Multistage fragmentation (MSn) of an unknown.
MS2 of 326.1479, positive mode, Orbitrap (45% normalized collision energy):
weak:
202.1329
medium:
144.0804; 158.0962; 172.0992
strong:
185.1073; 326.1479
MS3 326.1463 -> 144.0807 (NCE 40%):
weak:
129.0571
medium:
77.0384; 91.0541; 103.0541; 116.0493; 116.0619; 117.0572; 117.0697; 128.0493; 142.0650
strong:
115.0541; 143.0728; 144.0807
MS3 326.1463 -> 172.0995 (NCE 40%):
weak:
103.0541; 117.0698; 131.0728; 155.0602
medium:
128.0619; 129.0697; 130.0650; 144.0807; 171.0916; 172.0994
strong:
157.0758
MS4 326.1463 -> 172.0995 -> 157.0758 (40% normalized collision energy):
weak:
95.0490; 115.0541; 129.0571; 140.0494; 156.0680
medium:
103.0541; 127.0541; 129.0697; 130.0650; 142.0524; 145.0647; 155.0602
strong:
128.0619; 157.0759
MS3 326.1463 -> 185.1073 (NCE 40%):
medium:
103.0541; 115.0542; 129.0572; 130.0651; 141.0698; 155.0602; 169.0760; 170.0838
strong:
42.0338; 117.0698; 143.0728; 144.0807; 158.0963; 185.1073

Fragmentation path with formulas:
C16H19F3N3O+ -(C6H9F3N2O)-> C10H10N+
C16H19F3N3O+ -(C5H7F3NO)-> C11H12N2+ -(CH3)-> C10H9N2+
C16H19F3N3O+ -(C4H6F3NO)-> C12H13N2+
1. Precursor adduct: [M+H]+
2. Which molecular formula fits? C16H18F3N3O
3. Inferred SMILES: C(F)(F)(F)CCC(=O)NCCc1ccc(-c2ccnn2C)cc1
4. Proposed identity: 4,4,4-trifluoro-N-{2-[4-(1-methyl-1H-pyrazol-5-yl)phenyl]ethyl}butanamide
